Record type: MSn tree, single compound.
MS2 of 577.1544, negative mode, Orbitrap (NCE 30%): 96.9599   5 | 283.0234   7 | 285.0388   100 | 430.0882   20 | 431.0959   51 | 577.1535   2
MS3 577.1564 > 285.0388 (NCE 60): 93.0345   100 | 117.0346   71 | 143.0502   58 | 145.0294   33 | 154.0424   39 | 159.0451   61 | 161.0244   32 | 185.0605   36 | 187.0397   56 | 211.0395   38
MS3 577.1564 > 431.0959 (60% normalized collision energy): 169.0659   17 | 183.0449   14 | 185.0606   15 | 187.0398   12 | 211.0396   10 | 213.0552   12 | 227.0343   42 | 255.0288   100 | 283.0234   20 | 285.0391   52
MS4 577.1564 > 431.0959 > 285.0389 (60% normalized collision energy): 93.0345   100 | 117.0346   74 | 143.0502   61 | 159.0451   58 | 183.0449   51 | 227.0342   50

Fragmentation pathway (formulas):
C27H29O14- -(C12H20O8)-> C15H9O6-
C27H29O14- -(C6H10O4)-> C21H19O10- -(C6H10O4)-> C15H9O6-
Selected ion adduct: [M-H]-. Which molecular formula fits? C27H30O14. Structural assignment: CC1OC(Oc2cc(O)c3c(=O)c(OC4OC(C)C(O)C(O)C4O)c(-c4ccc(O)cc4)oc3c2)C(O)C(O)C1O. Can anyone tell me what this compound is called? Kaempferitrin.
